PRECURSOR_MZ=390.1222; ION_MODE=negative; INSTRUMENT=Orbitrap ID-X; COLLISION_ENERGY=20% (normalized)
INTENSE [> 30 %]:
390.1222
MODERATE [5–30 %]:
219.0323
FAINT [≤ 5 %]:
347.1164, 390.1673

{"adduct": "[M-H]-", "formula": "C19H22ClN3O4", "fragments": "219.0323 C11H8ClN2O-", "groups": "alcohol, methoxy, urea, benzene ring, pyridine, piperidine, aryl chloride", "smiles": "COCC1(O)CCN(C(=O)Nc2ccnc(Oc3ccccc3Cl)c2)CC1"}
